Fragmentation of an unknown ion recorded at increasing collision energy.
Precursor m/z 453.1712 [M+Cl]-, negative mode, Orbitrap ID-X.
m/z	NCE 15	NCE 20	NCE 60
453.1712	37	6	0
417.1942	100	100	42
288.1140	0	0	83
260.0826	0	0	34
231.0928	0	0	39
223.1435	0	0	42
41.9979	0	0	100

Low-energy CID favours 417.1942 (C21H26FN4O4-), whereas high-energy CID favours 41.9979 (CNO-).
fragments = 417.1942 C21H26FN4O4-; 41.9979 CNO-
formula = C21H27FN4O4
smiles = O=C(CN1CCC2(CC1)NC(=O)N(Cc1ccc(F)cc1)C2=O)NCC1CCCO1
